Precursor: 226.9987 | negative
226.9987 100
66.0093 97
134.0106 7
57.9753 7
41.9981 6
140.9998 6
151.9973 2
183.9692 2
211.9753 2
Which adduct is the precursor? [M-H]-
Formula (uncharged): C5H4N6O3S
Determine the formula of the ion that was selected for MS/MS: C5H3N6O3S-
Which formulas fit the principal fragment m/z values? 134.0106 C4N5O-, 41.9981 CNO-
Motif-indicating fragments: 41.9981 = cyanate
Name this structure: Riamilovir
Identify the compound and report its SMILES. CSc1nc2nnc([N+](=O)[O-])c(=O)n2[nH]1
MS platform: Orbitrap ID-X, MSn scans merged into one pseudo-MS2
CE: merged NCE 20/30/40/60
